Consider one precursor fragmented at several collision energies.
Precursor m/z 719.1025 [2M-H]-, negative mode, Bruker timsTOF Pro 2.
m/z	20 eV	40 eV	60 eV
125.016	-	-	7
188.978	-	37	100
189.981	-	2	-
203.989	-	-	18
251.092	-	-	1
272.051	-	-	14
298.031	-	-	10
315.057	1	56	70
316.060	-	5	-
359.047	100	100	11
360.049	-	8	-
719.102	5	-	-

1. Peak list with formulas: 315.057 C13H16ClN2O3S-; 298.031 C13H13ClNO3S-; 272.051 C12H15ClNO2S-; 203.989 C7H7ClNO2S-; 188.978 C7H6ClO2S-
2. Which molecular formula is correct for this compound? C14H17ClN2O5S
3. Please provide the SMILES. N1(S(=O)(=O)c2cc(Cl)cc(C(=O)O)c2C)CCC(C(N)=O)CC1
